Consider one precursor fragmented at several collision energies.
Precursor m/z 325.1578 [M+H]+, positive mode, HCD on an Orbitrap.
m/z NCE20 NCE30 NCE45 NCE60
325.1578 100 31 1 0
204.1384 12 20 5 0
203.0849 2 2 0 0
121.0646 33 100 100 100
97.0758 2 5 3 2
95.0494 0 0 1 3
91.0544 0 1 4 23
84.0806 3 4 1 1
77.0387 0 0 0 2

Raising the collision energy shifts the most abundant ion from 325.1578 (C16H25N2O3S+) to 121.0646 (C8H9O+).
FRAGMENTS	204.1384 C13H18NO+; 121.0646 C8H9O+; 91.0544 C7H7+
FORMULA	C16H24N2O3S
SMILES	O=S(=O)(NC1CCCN(Cc2cccc(OC)c2)C1)C1CC1
